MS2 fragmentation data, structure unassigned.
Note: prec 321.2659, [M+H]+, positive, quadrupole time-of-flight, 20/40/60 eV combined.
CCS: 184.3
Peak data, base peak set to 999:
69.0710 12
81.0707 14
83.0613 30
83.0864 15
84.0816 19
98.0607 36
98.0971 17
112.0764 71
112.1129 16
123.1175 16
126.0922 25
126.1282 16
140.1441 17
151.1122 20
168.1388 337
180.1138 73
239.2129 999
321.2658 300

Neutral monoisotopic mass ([M+H]+): 321.2659 - 1.0073 = 320.2586 Da
Of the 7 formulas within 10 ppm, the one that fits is C18H32N4O (+3.2 ppm, RDBE 5).
With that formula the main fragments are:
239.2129 C14H27N2O+, loss of C4H6N2
180.1138 C9H14N3O+, loss of C9H19N
168.1388 C10H18NO+, loss of C8H15N3
112.0764 C6H10NO+, loss of C12H23N3
98.0607 C5H8NO+, loss of C13H25N3
Explained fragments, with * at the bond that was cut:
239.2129 *CC(C)CNC(=O)N1CCCCC1CC(C)C
180.1138 *C(=O)NCC(C)Cn1ccnc1C
168.1388 *C(=O)N1CCCCC1CC(C)C
112.0764 *C(=O)N1CCCCC1*
Correct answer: Cc1nccn1CC(C)CNC(=O)N1CCCCC1CC(C)C with formula C18H32N4O
